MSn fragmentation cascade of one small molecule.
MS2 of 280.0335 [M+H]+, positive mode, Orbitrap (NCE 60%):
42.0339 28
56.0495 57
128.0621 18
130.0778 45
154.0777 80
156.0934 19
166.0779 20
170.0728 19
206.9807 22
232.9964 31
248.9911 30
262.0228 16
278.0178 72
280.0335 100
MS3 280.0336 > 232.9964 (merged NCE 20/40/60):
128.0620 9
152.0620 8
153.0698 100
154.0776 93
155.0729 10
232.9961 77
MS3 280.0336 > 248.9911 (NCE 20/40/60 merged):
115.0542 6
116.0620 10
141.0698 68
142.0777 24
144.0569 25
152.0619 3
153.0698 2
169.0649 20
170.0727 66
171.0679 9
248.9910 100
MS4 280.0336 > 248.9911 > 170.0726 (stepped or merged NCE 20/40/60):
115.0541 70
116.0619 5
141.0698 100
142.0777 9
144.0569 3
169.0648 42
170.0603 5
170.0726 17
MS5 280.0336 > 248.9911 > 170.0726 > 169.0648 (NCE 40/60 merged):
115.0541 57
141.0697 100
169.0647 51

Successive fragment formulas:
C13H15BrNO+ -(CH5NO)-> C12H10Br+
C13H15BrNO+ -(CH5N)-> C12H10BrO+ -(Br)-> C12H10O+ -(H)-> C12H9O+
- Formula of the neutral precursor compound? C13H14BrNO
- Can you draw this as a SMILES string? O=C1c2cc(Br)ccc2CC12CCNCC2
